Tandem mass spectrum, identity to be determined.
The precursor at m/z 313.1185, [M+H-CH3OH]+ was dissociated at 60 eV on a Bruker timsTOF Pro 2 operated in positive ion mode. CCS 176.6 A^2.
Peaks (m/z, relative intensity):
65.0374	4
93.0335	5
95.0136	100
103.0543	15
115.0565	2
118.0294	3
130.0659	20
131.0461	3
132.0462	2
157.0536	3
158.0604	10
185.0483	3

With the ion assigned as [M+H-CH3OH]+, the free molecule has mass 313.1185 + 31.0189 = 344.1374.
At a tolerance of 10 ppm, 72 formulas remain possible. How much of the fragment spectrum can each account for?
C18H20N2O5 +0.6 ppm, 96%
C15H21FN2O6 -2.7 ppm, 96%
C11H17FN8O4 +5.1 ppm, 98%
Candidate C18H20N2O5 preferred (+0.6 ppm, RDBE 10); candidates such as C11H17FN8O4 achieve the same coverage only with more heteroatom kinds.
Which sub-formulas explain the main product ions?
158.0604 C10H8NO+, loss of C7H9NO3
157.0536 C10H7NO+, loss of C7H10NO3
95.0136 C5H3O2+, loss of C12H14N2O2
65.0374 C5H5+, loss of C12H12N2O4
Product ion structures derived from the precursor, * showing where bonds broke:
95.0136 *C(=O)c1ccco1
Spectrum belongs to methyl 2-{[3-(furan-2-amido)phenyl]formamido}-2-methylbutanoate (C18H20N2O5); structure given as CCC(C)(NC(=O)c1cccc(NC(=O)c2ccco2)c1)C(=O)OC.
